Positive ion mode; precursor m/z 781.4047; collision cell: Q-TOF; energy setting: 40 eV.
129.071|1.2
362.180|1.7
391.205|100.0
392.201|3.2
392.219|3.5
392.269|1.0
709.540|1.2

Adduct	[2M+H]+
Neutral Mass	390.1977
Formula	C21H30N2O3S
Fragments	391.205 C21H31N2O3S+
Smiles	CN=S1(=O)CCC2(CC1)CN(C(=O)CC1CCc3ccccc3C1)CCO2
